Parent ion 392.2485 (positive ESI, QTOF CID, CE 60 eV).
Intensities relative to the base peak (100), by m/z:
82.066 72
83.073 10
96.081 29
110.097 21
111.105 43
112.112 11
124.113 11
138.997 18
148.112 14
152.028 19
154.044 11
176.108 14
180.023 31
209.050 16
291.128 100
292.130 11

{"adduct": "[M+H]+", "formula": "C20H33N5OS", "smiles": "CCN(CCC1CCN(Cc2cc(=O)n3nc(C)sc3n2)CC1)CC(C)C"}
